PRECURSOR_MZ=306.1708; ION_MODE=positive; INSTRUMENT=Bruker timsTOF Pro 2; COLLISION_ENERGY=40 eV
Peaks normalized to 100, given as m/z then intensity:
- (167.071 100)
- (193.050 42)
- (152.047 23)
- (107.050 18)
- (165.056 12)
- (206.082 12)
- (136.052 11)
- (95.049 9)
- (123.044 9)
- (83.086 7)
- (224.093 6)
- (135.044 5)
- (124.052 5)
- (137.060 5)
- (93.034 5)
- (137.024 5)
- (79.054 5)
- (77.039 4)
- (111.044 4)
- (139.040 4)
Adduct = [M+H]+
Formula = C17H23NO4
Smiles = C1CCCCC1N(C)C(=O)c1cc(OC)c2c(c1)OCCO2
